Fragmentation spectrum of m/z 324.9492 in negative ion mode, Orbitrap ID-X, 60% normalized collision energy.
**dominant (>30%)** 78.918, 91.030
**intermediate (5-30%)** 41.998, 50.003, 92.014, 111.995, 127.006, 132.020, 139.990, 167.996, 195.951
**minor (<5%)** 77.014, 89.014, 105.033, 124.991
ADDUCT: [M-H]-
FORMULA: C11H8BrClN4O
FRAGMENTS: 167.996 C6H3ClN3O-; 132.020 C6H2N3O-; 111.995 C5H3ClN-; 91.030 C5H3N2-; 78.918 Br-
GROUPS: amide, pyridine, aryl chloride, aryl bromide
SMILES: O=C(NNc1cccc(Cl)n1)c1cncc(Br)c1
